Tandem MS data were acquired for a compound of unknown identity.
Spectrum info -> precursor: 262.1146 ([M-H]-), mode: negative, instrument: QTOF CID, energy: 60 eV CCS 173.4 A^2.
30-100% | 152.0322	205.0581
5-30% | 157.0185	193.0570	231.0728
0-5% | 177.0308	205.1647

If [M-H]- is correct, the neutral compound is 262.1146 + 1.0073 = 263.1219 Da.
Considering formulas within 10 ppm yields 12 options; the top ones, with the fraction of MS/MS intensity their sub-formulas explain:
C11H22ClN3S -1.6 ppm, 70%
C8H17N5O5 -4.2 ppm, 92%
C14H15F2N3 -5.8 ppm, 97%
C9H21N5S2 -7.5 ppm, 92%
C9H13N9O -9.2 ppm, 92%
The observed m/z 157.0185 matches C9H2FN2-, which is contained in C14H15F2N3 and absent from C8H17N5O5.
C14H15F2N3 explains the most fragment signal, so it is taken as the formula (-5.8 ppm, 8 rings plus double bonds).
Interpreting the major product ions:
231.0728 C13H9F2N2-, loss of CH5N
205.0581 C11H7F2N2-, loss of C3H7N
193.0570 C10H7F2N2-, loss of C4H7N
157.0185 C9H2FN2-, loss of C5H12FN
Product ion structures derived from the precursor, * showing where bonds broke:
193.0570 *C(*)c1ncc(-c2ccc(F)c(F)c2)[nH]1
Output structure C1CC(c2ncc(-c3ccc(F)c(F)c3)[nH]2)CCN1, formula C14H15F2N3.
